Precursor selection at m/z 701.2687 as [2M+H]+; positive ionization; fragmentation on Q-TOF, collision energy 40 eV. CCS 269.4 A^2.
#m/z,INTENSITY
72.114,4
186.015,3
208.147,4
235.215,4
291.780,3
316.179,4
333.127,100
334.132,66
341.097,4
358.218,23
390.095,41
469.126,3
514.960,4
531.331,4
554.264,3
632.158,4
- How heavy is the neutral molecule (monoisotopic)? 350.1300
- Assigned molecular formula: C17H22N2O4S
- What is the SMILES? O=C1CCCN1c1ccc(S(=O)(=O)N2CCC(O)(C3CC3)C2)cc1
- Name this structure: 1-{4-[(3-cyclopropyl-3-hydroxypyrrolidin-1-yl)sulfonyl]phenyl}pyrrolidin-2-one
